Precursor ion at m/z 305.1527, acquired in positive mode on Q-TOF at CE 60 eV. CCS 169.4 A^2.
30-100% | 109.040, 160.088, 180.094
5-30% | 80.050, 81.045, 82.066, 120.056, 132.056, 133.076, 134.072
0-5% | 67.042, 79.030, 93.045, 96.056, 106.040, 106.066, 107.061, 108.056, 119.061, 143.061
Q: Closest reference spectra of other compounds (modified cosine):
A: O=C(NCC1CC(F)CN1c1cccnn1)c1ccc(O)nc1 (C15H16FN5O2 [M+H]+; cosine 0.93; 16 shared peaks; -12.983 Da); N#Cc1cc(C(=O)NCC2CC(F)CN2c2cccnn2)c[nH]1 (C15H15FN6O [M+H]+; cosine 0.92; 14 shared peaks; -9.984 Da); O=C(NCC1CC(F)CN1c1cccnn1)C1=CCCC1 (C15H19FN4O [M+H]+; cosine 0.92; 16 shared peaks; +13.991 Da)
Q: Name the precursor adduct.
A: [M+H]+
Q: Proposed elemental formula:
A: C14H17FN6O
Q: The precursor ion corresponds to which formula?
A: C14H18FN6O+
Q: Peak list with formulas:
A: 180.094 C9H11FN3+, 109.040 C5H5N2O+, 81.045 C4H5N2+
Q: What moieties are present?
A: amide, pyrrolidine, imidazole
Q: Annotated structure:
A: Cc1nc(C(=O)NCC2CC(F)CN2c2cccnn2)c[nH]1
